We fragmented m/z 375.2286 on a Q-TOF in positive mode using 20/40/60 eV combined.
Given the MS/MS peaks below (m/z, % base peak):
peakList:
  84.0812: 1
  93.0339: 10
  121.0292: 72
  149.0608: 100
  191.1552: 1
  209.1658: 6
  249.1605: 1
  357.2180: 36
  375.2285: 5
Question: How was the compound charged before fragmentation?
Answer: [M+H]+
Question: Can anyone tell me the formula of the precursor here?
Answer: C21H31N2O4+
Question: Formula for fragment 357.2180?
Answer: C21H29N2O3+
Question: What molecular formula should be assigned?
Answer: C21H30N2O4
Question: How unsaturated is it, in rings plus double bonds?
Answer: 8
Question: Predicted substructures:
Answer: amide; alcohol; benzene ring; piperidine
Question: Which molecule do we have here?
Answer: N-[1-(4-ethoxybenzoyl)piperidin-4-yl]-2-(1-hydroxycyclopentyl)acetamide
Question: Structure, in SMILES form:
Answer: CCOc1ccc(C(=O)N2CCC(NC(=O)CC3(O)CCCC3)CC2)cc1
